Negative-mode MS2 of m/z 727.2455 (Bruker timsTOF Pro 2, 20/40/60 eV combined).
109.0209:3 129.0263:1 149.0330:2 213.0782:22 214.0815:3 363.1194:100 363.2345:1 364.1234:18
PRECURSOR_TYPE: [2M-H]-. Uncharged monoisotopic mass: 364.1259. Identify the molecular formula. C16H15F3N6O. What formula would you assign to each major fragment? 213.0782 C11H9N4O-, 109.0209 C5H2FN2-. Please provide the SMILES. Cn1cc(C(F)(F)F)c(C(=O)NCCc2nc(-c3ccccc3)n[nH]2)n1.
